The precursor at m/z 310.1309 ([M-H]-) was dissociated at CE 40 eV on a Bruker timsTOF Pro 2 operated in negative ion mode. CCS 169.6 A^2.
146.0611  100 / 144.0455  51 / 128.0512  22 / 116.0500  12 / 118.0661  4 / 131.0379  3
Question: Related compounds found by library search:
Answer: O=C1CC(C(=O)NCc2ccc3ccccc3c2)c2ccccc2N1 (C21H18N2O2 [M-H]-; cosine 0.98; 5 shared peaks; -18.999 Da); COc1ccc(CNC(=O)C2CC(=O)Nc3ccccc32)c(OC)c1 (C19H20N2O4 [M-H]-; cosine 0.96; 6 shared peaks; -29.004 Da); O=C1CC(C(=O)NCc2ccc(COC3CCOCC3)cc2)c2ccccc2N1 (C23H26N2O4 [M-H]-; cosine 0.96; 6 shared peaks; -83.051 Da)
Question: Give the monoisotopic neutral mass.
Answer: 311.1382
Question: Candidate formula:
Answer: C16H17N5O2
Question: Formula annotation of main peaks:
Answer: 146.0611 C9H8NO-, 144.0455 C9H6NO-, 128.0512 C9H6N-
Question: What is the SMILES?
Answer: O=C1CC(C(=O)NCc2nnc3n2CCC3)c2ccccc2N1
Question: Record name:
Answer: 2-oxo-N-({5H,6H,7H-pyrrolo[2,1-c][1,2,4]triazol-3-yl}methyl)-1,2,3,4-tetrahydroquinoline-4-carboxamide
